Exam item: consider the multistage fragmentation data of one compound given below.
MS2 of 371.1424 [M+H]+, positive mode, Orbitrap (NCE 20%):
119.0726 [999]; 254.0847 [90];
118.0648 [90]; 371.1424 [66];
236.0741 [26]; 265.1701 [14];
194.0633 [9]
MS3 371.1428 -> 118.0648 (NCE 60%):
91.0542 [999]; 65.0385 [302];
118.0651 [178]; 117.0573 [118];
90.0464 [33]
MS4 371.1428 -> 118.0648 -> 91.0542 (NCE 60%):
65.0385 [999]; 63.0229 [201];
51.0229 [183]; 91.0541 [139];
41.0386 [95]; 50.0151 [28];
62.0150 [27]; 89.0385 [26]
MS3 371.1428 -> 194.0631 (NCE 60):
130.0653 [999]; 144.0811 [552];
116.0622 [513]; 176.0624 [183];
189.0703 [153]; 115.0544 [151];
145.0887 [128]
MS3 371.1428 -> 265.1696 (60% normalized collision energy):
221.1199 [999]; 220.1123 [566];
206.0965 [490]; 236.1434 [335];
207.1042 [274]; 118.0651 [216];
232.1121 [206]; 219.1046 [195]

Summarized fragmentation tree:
C20H23N2O3S+ -(C12H15NO3S)-> C8H8N+ -(CHN)-> C7H7+
C20H23N2O3S+ -(C10H11NO2)-> C10H12NOS+
What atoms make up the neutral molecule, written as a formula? C20H22N2O3S. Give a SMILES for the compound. CC(=O)N1CCc2ccc(S(=O)(=O)N3CCc4ccccc43)cc2CC1.
